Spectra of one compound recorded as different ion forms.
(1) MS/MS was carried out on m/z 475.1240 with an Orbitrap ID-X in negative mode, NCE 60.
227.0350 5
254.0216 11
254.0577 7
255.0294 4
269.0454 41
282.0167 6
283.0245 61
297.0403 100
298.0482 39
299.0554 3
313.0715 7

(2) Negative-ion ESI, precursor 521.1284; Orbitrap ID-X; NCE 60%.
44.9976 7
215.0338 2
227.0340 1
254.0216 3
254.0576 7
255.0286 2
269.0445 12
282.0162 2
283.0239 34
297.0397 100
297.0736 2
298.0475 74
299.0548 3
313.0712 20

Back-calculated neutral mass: 476.1313 from 475.1240 as [M-H]-; 476.1302 from 521.1284 as [M+HCOO]-.
1. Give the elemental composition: C23H24O11
2. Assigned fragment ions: from the [M-H]- precursor, 313.0715 C17H13O6-; 298.0482 C16H10O6-; 297.0403 C16H9O6-; 269.0454 C15H9O5-; 254.0577 C15H10O4-
3. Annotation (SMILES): COc1ccc(-c2cc(=O)c3c(O)c(OC)c(OC4OC(CO)C(O)C(O)C4O)cc3o2)cc1
4. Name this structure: linaroside
5. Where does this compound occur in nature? Linaria sessilis, Linaria kokanica, Lantana camara, Linaria kurdica
